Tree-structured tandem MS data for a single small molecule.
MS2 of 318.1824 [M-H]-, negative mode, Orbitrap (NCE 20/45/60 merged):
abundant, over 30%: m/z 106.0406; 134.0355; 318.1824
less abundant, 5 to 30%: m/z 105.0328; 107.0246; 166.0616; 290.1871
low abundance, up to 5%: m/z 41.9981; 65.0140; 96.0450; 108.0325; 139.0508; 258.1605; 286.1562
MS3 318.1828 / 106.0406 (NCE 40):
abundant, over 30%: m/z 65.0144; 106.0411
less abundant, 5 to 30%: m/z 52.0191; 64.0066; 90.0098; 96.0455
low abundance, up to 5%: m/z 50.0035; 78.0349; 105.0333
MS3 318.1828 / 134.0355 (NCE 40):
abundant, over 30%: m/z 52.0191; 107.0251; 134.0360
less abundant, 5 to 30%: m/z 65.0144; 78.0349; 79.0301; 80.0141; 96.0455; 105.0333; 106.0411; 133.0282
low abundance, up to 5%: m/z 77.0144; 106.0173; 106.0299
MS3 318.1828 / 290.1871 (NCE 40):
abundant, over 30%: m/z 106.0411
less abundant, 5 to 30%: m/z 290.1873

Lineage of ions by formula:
C17H24N3O3-, minus C12H20O3 gives C5H4N3-
C17H24N3O3-, minus C11H20O2 gives C6H4N3O-
C17H24N3O3-, minus CO gives C16H24N3O2-
Formula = C17H25N3O3
Smiles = C1CCCC(CCC(=O)N2Cc3[nH]ncc3C2C(=O)OC)CC1
